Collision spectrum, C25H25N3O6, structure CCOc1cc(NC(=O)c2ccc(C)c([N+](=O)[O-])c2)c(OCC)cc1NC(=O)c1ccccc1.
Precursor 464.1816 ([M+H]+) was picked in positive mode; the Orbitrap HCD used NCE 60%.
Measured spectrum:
above 30% of base peak: [105.0331 [C7H5O+]]
5-30%: [77.0382 [C6H5+] / 95.0487 / 164.0340 [C8H6NO3+]]
below 5%: [53.0383]
